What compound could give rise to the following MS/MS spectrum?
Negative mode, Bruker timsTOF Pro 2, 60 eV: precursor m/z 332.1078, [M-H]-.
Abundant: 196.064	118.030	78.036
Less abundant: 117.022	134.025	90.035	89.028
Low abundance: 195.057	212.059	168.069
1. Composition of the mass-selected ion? C16H18N3O3S-
2. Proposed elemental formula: C16H19N3O3S
3. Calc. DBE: 9
4. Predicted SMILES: CC(C)N(C)S(=O)(=O)c1ccc(NC(=O)c2ccncc2)cc1
